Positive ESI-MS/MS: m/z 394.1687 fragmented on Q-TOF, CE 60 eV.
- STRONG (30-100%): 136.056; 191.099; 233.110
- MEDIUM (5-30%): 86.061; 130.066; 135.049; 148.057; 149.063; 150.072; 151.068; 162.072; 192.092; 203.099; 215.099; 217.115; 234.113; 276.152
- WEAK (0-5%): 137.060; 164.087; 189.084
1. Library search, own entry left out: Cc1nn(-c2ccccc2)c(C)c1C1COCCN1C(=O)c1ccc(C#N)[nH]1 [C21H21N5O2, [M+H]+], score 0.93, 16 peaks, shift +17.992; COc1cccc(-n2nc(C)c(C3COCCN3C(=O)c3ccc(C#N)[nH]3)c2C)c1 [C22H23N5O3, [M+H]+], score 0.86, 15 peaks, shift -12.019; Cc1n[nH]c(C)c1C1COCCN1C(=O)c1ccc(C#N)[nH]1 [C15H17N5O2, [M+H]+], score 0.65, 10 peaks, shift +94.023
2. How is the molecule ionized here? [M+H]+
3. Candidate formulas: C15H28ClN5O3S (+3.3 ppm), C21H20FN5O2 (+3.4 ppm), C13H24FN7O4S (+5.0 ppm), C10H26ClF2N9OS (-5.9 ppm), C17H29Cl2N3O3 (+7.2 ppm); 102 CHNOPSFCl formulas within 10 ppm
4. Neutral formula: C21H20FN5O2
5. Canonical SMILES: Cc1nn(-c2ccccc2F)c(C)c1C1COCCN1C(=O)c1ccc(C#N)[nH]1
